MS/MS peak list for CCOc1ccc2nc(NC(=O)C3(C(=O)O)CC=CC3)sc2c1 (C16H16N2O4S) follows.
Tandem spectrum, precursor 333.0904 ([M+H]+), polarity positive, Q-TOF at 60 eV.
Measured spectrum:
≤ 5 %	110.006	122.990	136.009 [C6H4N2S+]	137.017 [C6H5N2S+]	147.001 [C7H3N2S+]	167.992
5–30 %	97.011	121.040	122.024 [C6H4NO2+]	125.006	138.002	164.004 [C7H4N2OS+]	167.028 [C7H7N2OS+]	191.999 [C8H4N2O2S+]	195.004	221.039 [C10H9N2O2S+]
> 30 %	165.012 [C7H5N2OS+]	165.996	193.007 [C8H5N2O2S+]
